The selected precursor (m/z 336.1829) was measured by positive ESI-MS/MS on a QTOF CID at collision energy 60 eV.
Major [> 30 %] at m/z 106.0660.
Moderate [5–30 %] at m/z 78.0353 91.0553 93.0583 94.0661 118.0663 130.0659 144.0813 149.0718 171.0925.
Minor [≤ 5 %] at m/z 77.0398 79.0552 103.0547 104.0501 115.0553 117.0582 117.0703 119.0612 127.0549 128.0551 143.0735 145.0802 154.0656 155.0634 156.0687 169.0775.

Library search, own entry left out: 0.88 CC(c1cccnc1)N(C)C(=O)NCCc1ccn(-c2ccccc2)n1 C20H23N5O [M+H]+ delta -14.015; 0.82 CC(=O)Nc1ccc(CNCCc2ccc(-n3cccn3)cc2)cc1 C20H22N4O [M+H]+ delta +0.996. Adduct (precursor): [M+H]+. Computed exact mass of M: 335.1746. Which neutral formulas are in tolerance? C17H26N3O2P (-1.9 ppm), C18H26ClN3O (-2.4 ppm), C19H21N5O (+3.0 ppm), C11H25N7O3S (+5.0 ppm), C16H27F2NO2S (+7.7 ppm); 25 CHNOPSFCl formulas within 10 ppm. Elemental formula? C19H21N5O. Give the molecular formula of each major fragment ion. 171.0925 C11H11N2+; 149.0718 C8H9N2O+; 106.0660 C7H8N+; 91.0553 C7H7+; 78.0353 C5H4N+. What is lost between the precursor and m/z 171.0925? C8H11N3O. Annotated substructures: urea, benzene ring, pyridine, pyrazole. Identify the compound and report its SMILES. O=C(NCCc1ccccn1)NCCc1ccn(-c2ccccc2)n1.
